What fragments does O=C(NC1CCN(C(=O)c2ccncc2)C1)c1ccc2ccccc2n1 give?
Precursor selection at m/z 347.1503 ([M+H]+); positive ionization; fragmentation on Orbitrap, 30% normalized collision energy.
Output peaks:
- intermediate (5 to 30%): 73.028,98.060 [C5H8NO+],133.102,162.128,173.072 [C10H9N2O+],215.050,225.104 [C14H13N2O+],347.153 [C20H19N4O2+]
- dominant (over 30%): 70.065 [C4H8N+],106.029 [C6H4NO+],146.061 [C9H8NO+],174.056,175.088 [C10H11N2O+],196.088 [C12H10N3+]
